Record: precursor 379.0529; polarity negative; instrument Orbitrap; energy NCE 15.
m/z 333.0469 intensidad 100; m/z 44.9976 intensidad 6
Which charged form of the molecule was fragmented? [M+HCOO]-. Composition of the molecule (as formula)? C16H15ClN2O2S. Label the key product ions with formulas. 333.0469 C16H14ClN2O2S-. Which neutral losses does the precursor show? CH2O2 (formic acid from the adduct) to 333.0469. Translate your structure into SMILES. c1csc(C(=O)NCC2CC(=O)N(c3ccc(Cl)cc3)C2)c1.
